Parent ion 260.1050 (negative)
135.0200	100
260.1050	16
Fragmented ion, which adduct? [M-H]-
Which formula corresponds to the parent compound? C13H15N3O3
Which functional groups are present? amide, pyridine
Resolved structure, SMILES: CCC(C)c1cc(C(=O)Nc2ncccc2O)on1
Common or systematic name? 3-(butan-2-yl)-N-(3-hydroxypyridin-2-yl)-1,2-oxazole-5-carboxamide
Instrument: Bruker timsTOF Pro 2
Energy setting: stepped 20/40/60 eV
Collision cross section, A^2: 165.6
